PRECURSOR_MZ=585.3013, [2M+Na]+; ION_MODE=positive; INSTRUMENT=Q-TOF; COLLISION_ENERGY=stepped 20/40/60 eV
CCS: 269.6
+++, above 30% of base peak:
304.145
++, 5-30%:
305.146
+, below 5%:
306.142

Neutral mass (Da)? 281.1562. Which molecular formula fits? C14H23N3OS. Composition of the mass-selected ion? C28H46N6NaO2S2+. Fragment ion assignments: 304.145 C14H23N3NaOS+. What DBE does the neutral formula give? 5.
